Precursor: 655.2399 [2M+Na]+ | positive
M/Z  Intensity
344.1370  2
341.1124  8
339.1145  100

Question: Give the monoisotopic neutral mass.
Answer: 316.1245
Question: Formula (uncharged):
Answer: C17H20N2O2S
Question: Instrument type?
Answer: Bruker timsTOF Pro 2
Question: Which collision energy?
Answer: 40 eV
Question: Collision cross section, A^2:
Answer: 253.2
